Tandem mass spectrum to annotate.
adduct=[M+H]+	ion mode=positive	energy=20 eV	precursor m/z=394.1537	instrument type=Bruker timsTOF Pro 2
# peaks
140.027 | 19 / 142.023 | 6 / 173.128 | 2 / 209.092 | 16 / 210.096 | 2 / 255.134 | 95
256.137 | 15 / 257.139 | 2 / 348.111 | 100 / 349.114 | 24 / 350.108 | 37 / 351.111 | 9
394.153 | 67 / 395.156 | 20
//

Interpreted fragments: 348.111 C17H19ClN3O3+; 255.134 C12H19N2O4+; 209.092 C10H13N2O3+; 140.027 C7H7ClN+. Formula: C19H24ClN3O4. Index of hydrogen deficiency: 9. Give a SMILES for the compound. CCOC(=O)NC1CCCN(C(=O)C2CC(=O)N(c3ccc(Cl)cc3)C2)C1.
